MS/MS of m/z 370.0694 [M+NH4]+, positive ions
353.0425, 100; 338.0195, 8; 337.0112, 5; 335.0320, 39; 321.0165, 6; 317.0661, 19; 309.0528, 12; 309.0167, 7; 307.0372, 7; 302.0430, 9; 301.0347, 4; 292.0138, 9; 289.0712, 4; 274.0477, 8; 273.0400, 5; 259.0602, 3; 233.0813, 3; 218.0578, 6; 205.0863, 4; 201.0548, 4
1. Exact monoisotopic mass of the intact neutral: 352.0350
2. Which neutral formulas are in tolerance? C16H13ClO7 (+1.7 ppm), C10H20Cl2FN2O2PS (+3.3 ppm), C10H9ClN10OS (-4.1 ppm), C11H12F3N4O2PS (-4.2 ppm), C9H15F2O10P (-4.3 ppm); 77 CHNOPSFCl formulas within 5 ppm
3. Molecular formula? C16H13ClO7
4. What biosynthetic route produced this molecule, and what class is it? Shikimates and Phenylpropanoids > Coumarins > Isocoumarins
5. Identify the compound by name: (1R)-2-chloro-1,7-dihydroxy-3,9-dimethoxy-1-methylbenzo[c]chromene-4,6-dione
6. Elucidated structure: COC1=C(Cl)C(C)(O)c2c(oc(=O)c3c(O)cc(OC)cc23)C1=O
7. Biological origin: Rhizopycnis vagum
8. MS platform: Orbitrap ID-X, MSn scans merged into one pseudo-MS2
9. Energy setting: merged NCE 15/20/40/60
